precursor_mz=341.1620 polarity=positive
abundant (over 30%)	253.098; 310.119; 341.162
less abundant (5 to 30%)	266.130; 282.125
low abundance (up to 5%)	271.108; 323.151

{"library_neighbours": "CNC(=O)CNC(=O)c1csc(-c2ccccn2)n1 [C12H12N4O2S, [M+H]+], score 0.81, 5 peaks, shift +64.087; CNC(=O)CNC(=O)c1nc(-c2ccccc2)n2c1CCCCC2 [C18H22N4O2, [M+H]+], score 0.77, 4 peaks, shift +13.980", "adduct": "[M+H]+", "formula": "C18H20N4O3", "name": "N-methyl-2-({3-[2-(6-methylpyridin-3-yl)acetamido]phenyl}formamido)acetamide", "smiles": "CNC(=O)CNC(=O)c1cccc(NC(=O)Cc2ccc(C)nc2)c1", "instrument": "Bruker timsTOF Pro 2", "collision_energy": "20 eV", "ccs": "173.5"}
